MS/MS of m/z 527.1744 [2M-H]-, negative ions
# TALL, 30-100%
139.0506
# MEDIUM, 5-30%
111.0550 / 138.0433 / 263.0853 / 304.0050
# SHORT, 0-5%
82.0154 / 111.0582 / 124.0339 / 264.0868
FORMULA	C13H13FN2O3
SMILES	O=C1NC2(CC2)C(=O)NC1Cc1ccc(O)c(F)c1
INSTRUMENT	Bruker timsTOF Pro 2
COLLISION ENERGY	60 eV
CCS	202.1
